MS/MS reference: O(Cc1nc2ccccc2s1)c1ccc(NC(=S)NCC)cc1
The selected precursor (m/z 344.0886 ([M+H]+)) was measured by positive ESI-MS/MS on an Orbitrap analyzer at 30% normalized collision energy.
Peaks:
ABUNDANT	108.044 / 148.021 / 149.029 / 150.037 / 257.074 / 299.031
LESS ABUNDANT	46.065 / 88.021 / 109.052 / 126.013 / 163.086 / 182.009 / 195.059 / 237.015 / 310.101 / 344.088
LOW ABUNDANCE	121.065 / 179.993 / 196.066 / 241.056
